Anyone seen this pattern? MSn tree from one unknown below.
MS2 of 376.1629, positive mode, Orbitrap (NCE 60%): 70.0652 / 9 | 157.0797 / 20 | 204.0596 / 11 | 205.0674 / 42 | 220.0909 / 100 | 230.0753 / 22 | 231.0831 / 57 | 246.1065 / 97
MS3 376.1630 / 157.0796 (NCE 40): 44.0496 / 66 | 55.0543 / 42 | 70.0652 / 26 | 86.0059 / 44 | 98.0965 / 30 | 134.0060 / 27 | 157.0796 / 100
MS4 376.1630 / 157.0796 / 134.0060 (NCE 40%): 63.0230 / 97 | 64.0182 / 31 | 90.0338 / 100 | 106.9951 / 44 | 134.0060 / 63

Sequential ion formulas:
C18H26N5S2+, minus C11H13N3S gives C7H13N2S+, minus H9N gives C7H4NS+
adduct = [M+H]+
formula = C18H25N5S2
smiles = N1=C(N2CCN(c3ncnc4sc(C(C)C)cc34)CC2)SC(C)(C)C1
name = MI-3
